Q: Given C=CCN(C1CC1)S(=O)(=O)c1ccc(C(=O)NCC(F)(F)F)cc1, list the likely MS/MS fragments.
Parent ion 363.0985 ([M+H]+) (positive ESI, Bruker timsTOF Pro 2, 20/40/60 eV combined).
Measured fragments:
| m/z | rel. int. | ion |
|---|---|---|
| 67.042 | 45 | C4H5N+ |
| 68.050 | 668 | C4H6N+ |
| 79.054 | 52 | C6H7+ |
| 80.050 | 96 |  |
| 81.057 | 68 | C5H7N+ |
| 82.066 | 558 | C5H8N+ |
| 94.066 | 56 |  |
| 96.082 | 999 | C6H10N+ |
| 103.018 | 48 |  |
| 181.033 | 25 |  |
| 202.049 | 30 |  |
| 224.038 | 58 | C10H10NO3S+ |
| 244.095 | 118 |  |
| 266.010 | 35 | C9H7F3NO3S+ |
| 321.052 | 30 | C12H12F3N2O3S+ |
| 363.099 | 138 | C15H18F3N2O3S+ |
Ion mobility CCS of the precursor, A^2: 180.4
